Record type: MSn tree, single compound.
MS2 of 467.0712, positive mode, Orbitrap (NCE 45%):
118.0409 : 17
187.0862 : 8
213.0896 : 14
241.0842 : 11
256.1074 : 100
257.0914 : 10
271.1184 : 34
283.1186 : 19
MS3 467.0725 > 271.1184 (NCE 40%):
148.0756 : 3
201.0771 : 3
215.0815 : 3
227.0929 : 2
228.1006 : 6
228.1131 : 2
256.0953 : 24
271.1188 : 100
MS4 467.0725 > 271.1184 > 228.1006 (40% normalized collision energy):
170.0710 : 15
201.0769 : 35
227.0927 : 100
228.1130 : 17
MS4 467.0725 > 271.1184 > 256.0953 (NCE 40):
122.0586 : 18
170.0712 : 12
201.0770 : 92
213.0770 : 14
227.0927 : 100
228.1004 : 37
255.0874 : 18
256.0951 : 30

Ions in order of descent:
C22H20BrN4O3+ -(C8H5BrO)-> C14H15N4O2+ -(C2H3O)-> C12H12N4O+
C22H20BrN4O3+ -(C8H5BrO)-> C14H15N4O2+ -(CH3)-> C13H12N4O2+
1. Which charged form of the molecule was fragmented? [M+H]+
2. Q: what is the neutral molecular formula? C22H19BrN4O3
3. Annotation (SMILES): c1(Br)ccc(C(=O)Cn2nc(C)c3c(C)n(-c4cccc(OC)c4)nc3c2=O)cc1
